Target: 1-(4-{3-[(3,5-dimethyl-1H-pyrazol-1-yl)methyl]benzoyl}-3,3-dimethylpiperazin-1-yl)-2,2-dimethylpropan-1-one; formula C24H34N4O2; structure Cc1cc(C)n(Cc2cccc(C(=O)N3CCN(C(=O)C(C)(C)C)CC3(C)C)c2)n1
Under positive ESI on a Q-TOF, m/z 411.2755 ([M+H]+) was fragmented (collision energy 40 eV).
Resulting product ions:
119.050 / 0.119 <C8H7O+>
160.077 / 0.880 <C10H10NO+>
185.108 / 0.146 <C12H13N2+>
213.104 / 0.775 <C13H13N2O+>
256.145 / 1.000 <C15H18N3O+>
309.209 / 0.405 <C19H25N4+>
310.204 / 0.097
327.219 / 0.133 <C19H27N4O+>
CCS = 196.4
